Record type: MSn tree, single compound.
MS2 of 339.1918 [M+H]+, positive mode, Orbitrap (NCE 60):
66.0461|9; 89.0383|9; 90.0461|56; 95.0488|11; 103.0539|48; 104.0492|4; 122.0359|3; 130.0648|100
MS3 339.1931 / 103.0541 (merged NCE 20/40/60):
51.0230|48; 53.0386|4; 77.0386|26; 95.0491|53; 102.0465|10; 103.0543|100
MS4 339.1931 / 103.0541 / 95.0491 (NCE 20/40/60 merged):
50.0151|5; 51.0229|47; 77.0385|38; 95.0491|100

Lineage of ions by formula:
C18H23N6O+, minus C10H16N6O gives C8H7+
formula	C18H22N6O
name	rac-(1R,2R)-4-[(1H-pyrazol-1-yl)methyl]-2-({[4-(1H-1,2,3-triazol-1-yl)phenyl]methyl}amino)cyclopentan-1-ol
smiles	OC1CC(Cn2cccn2)CC1NCc1ccc(-n2ccnn2)cc1
